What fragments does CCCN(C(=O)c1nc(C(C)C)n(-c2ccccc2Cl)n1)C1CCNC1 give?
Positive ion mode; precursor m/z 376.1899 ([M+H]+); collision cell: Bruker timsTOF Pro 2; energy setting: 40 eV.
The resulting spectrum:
151.0063=7; 179.0012=3; 180.0579=2; 222.0800=7; 247.0760=5; 248.0590=100; 266.0701=5; 288.1020=13; 289.1105=6; 307.1336=6; 317.1176=6; 330.1491=17; 376.1905=3
